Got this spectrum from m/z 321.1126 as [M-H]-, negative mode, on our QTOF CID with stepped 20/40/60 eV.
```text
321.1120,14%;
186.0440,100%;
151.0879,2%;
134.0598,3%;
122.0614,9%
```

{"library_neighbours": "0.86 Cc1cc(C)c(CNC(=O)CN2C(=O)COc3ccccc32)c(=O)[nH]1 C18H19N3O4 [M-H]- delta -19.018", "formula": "C15H19ClN4O2", "fragments": "186.0440 C7H9ClN3O-; 134.0598 C8H8NO-; 122.0614 C7H8NO-", "rdbe": "8", "smiles": "Cc1cc(C)c(CNC(=O)Cn2nc(C)c(Cl)c2C)c(=O)[nH]1"}
